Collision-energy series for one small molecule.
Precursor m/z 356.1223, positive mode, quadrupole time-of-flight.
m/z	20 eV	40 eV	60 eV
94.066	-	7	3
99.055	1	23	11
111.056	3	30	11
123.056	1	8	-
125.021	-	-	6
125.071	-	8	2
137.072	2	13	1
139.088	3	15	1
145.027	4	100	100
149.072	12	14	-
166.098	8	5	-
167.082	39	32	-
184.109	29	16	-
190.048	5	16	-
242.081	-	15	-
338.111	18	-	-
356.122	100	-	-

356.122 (C16H17F3N3O3+) is most intense at low collision energy but is overtaken by 145.027 (C7H4F3+) at high collision energy.
{"adduct": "[M+H]+", "fragments": "338.111 C16H15F3N3O2+, 190.048 C8H7F3NO+, 145.027 C7H4F3+, 99.055 C4H7N2O+", "formula": "C16H16F3N3O3", "name": "N-[(3S,4S)-4-[(1-methyl-1H-pyrazol-4-yl)oxy]oxolan-3-yl]-2-(2,4,5-trifluorophenyl)acetamide", "smiles": "Cn1cc(OC2COCC2NC(=O)Cc2cc(F)c(F)cc2F)cn1"}
